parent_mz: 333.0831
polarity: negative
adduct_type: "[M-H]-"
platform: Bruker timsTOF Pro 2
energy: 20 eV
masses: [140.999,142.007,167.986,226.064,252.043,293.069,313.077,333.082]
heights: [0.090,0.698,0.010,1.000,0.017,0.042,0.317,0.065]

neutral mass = 334.0896
precursor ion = C14H16ClF2N2O3-
formula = C14H17ClF2N2O3
groups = urea; benzene ring; aryl chloride
smiles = O(CC1CCOC1)c1ccc(Cl)cc1NC(=O)NCC(F)F
